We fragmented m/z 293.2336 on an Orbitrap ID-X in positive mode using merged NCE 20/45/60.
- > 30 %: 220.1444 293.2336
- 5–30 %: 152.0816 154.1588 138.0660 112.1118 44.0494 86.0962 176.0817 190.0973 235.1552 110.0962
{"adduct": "[M+H]+", "formula": "C16H28N4O", "fragments": "220.1444 C12H18N3O+; 154.1588 C10H20N+; 152.0816 C7H10N3O+", "smiles": "COc1c(C)ncnc1N1CCC(CN(C)C(C)C)CC1"}
